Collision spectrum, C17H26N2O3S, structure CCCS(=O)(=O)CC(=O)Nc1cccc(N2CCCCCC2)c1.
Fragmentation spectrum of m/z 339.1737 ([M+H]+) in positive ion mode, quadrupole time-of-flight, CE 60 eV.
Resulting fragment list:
161.072:1000
175.087:961
147.092:467
121.077:394
133.078:383
120.073:360
133.053:250
130.066:236
CCS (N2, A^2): 188.4
